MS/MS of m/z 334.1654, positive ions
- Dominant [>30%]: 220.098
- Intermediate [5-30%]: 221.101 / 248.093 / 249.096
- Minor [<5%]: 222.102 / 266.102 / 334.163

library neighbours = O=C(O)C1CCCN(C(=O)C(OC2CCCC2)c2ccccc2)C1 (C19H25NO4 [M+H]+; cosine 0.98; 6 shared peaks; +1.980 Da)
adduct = [M+H]+
neutral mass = 333.1576
formula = C18H23NO5
groups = carboxylic acid; amide; benzene ring; morpholine
smiles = C1COC(C(=O)O)CN1C(=O)C(OC1CCCC1)c1ccccc1
instrument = Bruker timsTOF Pro 2
collision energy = 20 eV
ccs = 177.1
